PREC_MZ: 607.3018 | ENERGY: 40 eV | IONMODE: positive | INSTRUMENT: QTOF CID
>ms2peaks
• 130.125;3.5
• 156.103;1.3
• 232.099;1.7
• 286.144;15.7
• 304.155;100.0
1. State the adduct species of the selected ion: [2M+H]+
2. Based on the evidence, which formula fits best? C17H21NO4
3. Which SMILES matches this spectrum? CC1(C)CN(C(=O)CC2OC(=O)c3ccccc32)CCCO1
